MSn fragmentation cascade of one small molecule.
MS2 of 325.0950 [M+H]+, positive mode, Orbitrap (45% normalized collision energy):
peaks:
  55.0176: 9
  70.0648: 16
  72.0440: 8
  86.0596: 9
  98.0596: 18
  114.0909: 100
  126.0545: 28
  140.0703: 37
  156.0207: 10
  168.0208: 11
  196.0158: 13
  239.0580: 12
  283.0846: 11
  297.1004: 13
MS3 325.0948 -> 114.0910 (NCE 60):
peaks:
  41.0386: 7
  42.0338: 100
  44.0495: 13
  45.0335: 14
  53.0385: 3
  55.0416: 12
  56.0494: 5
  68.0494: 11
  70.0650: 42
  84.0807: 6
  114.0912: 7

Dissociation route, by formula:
C15H18ClN2O4+ -(C9H6ClNO3)-> C6H12NO+
1. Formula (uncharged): C15H17ClN2O4
2. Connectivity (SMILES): COc1ccc(N2C(=O)CC(N3CCOCC3)C2=O)cc1Cl
3. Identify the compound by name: 1-(3-chloro-4-methoxyphenyl)-3-(4-morpholinyl)-2,5-pyrrolidinedione
